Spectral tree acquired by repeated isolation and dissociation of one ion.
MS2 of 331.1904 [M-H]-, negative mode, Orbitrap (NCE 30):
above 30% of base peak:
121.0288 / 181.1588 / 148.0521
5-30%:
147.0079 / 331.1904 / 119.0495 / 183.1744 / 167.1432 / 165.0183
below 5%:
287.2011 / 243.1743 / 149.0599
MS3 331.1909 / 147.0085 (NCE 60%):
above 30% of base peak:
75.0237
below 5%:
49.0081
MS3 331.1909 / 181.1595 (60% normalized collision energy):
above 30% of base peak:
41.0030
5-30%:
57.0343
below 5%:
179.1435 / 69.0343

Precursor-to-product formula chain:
C20H27O4-, minus C12H24O gives C8H3O3-
C20H27O4-, minus C8H6O3 gives C12H21O-
formula	C20H28O4
smiles	C1CC(C(C)OC(=O)c2ccccc2C(=O)O)CCC1CCCC
